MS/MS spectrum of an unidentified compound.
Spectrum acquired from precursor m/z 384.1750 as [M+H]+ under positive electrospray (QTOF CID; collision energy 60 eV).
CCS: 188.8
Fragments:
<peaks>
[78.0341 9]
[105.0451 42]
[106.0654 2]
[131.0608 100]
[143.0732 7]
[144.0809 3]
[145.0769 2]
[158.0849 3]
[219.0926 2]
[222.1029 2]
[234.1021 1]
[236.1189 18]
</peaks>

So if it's [M+H]+, the molecule itself is 384.1750 - 1.0073 = 383.1677 Da.
Mass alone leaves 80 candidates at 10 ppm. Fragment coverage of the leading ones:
C19H30NO3PS -1.8 ppm, 100%
C19H19F2N7 +1.9 ppm, 100%
C20H30ClNO2S -2.2 ppm, 100%
C21H25N3O2S +2.5 ppm, 100%
Tie-break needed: C21H25N3O2S = C19H19F2N7 on fragment coverage. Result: C21H25N3O2S (+2.5 ppm, RDBE 11).
Fragments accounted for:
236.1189 C15H14N3+, loss of C6H12O2S
131.0608 C8H7N2+, loss of C13H19NO2S
Possible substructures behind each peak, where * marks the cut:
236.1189 *Cc1cccc(NCc2cn3ccccc3n2)c1
131.0608 *Cc1cn2ccccc2n1
Confirmed: O=S(=O)(Cc1cccc(NCc2cn3ccccc3n2)c1)C1CCCCC1 (C21H25N3O2S).
